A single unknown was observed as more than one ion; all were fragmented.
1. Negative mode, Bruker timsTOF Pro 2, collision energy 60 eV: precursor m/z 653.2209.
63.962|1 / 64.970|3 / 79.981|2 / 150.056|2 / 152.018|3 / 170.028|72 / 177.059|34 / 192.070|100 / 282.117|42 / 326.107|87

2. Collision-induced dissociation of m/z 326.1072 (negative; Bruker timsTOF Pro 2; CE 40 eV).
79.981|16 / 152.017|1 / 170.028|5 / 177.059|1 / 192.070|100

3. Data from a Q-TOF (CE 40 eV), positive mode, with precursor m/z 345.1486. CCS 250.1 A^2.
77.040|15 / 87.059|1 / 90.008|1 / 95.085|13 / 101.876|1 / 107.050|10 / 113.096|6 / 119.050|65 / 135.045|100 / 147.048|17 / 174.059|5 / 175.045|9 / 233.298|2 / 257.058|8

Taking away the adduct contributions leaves 327.1141 from 653.2209 as [2M-H]-; 327.1145 from 326.1072 as [M-H]-; 327.1148 from 345.1486 as [M+NH4]+.
Predicted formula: C15H21NO5S. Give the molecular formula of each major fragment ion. from the [2M-H]- precursor, 326.107 C15H20NO5S-, 282.117 C14H20NO3S-, 192.070 C7H14NO3S-, 177.059 C7H13O3S-, 170.028 C7H8NO2S-. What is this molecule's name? 3-{[2-(oxan-4-yl)ethanesulfonamido]methyl}benzoic acid. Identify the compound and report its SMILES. O=C(O)c1cccc(CNS(=O)(=O)CCC2CCOCC2)c1.
